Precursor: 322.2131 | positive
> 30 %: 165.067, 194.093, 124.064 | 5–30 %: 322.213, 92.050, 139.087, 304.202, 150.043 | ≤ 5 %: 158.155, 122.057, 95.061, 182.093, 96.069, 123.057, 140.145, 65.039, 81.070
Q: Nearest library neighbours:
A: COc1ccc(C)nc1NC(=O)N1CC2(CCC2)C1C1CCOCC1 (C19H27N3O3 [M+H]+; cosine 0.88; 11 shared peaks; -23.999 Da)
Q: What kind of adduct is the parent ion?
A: [M+H]+
Q: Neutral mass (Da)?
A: 321.2052
Q: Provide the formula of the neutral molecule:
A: C17H27N3O3
Q: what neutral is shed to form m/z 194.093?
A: C8H16O
Q: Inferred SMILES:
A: C1(CNC(=O)Nc2nc(C)ccc2OC)CC(C)(C)OC1(C)C
Q: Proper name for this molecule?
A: 1-(3-methoxy-6-methylpyridin-2-yl)-3-[(2,2,5,5-tetramethyloxolan-3-yl)methyl]urea
Q: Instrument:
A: Bruker timsTOF Pro 2
Q: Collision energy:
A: 20/40/60 eV combined
Q: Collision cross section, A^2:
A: 185.6
